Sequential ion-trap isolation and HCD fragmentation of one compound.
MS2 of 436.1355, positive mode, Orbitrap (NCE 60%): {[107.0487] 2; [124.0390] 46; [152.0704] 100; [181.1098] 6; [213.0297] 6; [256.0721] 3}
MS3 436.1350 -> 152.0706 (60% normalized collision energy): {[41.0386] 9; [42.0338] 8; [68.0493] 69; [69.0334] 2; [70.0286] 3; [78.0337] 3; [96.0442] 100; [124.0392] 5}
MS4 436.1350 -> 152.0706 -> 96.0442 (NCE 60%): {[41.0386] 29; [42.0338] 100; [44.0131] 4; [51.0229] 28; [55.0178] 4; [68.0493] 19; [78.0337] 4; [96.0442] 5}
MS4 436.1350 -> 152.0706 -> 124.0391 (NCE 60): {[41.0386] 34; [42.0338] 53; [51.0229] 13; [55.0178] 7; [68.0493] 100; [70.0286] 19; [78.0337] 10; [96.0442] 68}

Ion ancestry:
C20H26N3O4S2+ -(C12H16N2O2S2)-> C8H10NO2+ -(C3H4O)-> C5H6NO+
C20H26N3O4S2+ -(C12H16N2O2S2)-> C8H10NO2+ -(C2H4)-> C6H6NO2+
{"adduct": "[M+H]+", "formula": "C20H25N3O4S2", "smiles": "CCOc1ccc(OCC)c(NS(=O)(=O)c2c(C)sc(C)c2-c2cc(C)[nH]n2)c1"}
